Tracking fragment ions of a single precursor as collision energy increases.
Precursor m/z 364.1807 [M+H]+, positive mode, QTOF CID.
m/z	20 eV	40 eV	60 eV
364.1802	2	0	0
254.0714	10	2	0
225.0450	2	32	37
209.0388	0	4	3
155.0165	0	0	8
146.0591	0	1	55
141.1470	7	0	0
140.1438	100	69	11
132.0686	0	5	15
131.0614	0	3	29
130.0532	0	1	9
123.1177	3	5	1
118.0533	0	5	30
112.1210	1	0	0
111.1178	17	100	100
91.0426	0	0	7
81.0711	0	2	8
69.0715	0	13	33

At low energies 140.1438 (C9H18N+) dominates the spectrum; 111.1178 (C8H15+) does so at high energies.
{"fragments": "140.1438 C9H18N+; 111.1178 C8H15+; 69.0715 C5H9+", "formula": "C17H25N5O2S", "smiles": "CC1(C)CCCCC1NCc1nnnn1-c1ccc(S(C)(=O)=O)cc1"}
